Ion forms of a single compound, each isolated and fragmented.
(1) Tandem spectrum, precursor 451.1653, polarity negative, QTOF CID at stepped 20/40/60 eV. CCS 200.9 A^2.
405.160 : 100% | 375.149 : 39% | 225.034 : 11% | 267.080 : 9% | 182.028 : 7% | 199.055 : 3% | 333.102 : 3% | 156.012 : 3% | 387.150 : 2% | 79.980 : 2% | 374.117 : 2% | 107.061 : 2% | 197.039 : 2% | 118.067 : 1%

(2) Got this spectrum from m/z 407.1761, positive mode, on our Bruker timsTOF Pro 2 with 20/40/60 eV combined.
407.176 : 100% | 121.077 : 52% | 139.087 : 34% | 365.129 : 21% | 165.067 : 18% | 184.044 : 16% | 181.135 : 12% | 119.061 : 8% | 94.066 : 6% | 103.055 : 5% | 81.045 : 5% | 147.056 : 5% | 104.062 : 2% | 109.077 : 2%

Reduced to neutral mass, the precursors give 406.1671 from 451.1653 as [M+HCOO]-; 406.1688 from 407.1761 as [M+H]+.
1. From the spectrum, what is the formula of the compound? C19H26N4O4S
2. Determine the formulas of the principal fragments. from the [M+HCOO]- precursor, 405.160 C19H25N4O4S-; 375.149 C18H23N4O3S-; 267.080 C12H15N2O3S-; 225.034 C9H9N2O3S-; 182.028 C8H8NO2S-
3. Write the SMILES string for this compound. c1(S(N)(=O)=O)cccc(C(C)NC(=O)C2CCOC2c2ccnn2C(C)C)c1
4. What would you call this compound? (2S,3S)-2-[1-(propan-2-yl)-1H-pyrazol-5-yl]-N-[1-(3-sulfamoylphenyl)ethyl]oxolane-3-carboxamide
